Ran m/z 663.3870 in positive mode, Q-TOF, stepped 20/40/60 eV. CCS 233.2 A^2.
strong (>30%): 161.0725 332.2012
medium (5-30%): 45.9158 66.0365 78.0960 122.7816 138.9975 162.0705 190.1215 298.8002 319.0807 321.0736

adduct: [2M+H]+
neutral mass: 331.1896
formula: C18H25N3O3
smiles: CCC(OC1CCCC1)C(=O)NC(C)c1ccc2[nH]c(=O)[nH]c2c1
